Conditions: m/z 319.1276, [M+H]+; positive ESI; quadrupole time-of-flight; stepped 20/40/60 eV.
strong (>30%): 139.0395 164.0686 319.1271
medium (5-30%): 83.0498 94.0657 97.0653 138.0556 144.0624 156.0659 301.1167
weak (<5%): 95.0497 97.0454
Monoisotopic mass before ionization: 318.1191
Proposed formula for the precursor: C14H18F3N2O3+
Precursor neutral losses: H2O (water) to 301.1167
Composition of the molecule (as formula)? C14H17F3N2O3
Compound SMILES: Cc1cc(CO)oc1C(=O)NCC12CNCC1(C(F)(F)F)C2
